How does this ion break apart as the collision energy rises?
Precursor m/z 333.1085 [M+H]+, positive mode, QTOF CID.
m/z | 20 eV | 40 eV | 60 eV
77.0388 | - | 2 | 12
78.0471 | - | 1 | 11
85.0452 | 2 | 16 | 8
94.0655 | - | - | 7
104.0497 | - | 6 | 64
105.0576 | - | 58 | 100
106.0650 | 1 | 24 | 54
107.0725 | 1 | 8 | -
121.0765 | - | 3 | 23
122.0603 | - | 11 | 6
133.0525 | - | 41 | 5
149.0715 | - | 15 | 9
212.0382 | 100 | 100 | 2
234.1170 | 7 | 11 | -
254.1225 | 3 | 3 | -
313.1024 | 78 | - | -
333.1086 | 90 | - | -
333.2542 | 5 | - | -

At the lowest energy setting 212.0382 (C9H10NO3S+) is the base peak; at the highest, 105.0576 (C7H7N+) is.
Fragment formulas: 313.1024 C14H18FN2O3S+, 212.0382 C9H10NO3S+, 133.0525 C8H7NO+, 121.0765 C7H9N2+, 106.0650 C7H8N+, 105.0576 C7H7N+, 104.0497 C7H6N+, 85.0452 C5H6F+. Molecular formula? C14H18F2N2O3S. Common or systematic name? N-[(3,3-difluorocyclobutyl)methyl]-3-methanesulfonamido-4-methylbenzamide. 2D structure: C(=O)(NCC1CC(F)(F)C1)c1ccc(C)c(NS(C)(=O)=O)c1.
